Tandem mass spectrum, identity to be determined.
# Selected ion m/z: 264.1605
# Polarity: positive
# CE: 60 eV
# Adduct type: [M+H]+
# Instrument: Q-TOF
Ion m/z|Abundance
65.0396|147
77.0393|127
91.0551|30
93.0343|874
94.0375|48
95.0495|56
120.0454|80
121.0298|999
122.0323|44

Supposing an [M+H]+ ion, M works out to 264.1605 - 1.0073 = 263.1532 Da.
10 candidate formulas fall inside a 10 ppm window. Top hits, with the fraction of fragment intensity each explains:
C12H22FNO4 -0.2 ppm, 94%
C8H21N7OS +1.5 ppm, 50%
C15H21NO3 +4.1 ppm, 96%
C8H18FN7O2 +10.0 ppm, 55%
Formula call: C15H21NO3 | +4.1 ppm | RDBE 6
Fragments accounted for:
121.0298 C7H5O2+, loss of C8H17NO
120.0454 C7H6NO+, loss of C8H16O2
95.0495 C6H7O+, loss of C9H15NO2
93.0343 C6H5O+, loss of C9H17NO2
91.0551 C7H7+, loss of C8H15NO3
77.0393 C6H5+, loss of C9H17NO3; phenyl
65.0396 C5H5+, loss of C10H17NO3
Rough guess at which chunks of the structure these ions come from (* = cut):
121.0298 *Oc1ccc(C(*)=O)cc1
120.0454 *NC(=O)c1ccc(*)cc1
95.0495 *Oc1ccc(*)cc1
93.0343 *Oc1ccc(*)cc1
All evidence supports C15H21NO3 with the connectivity CCNC(=O)c1ccc(OC2CC(OCC)C2)cc1.
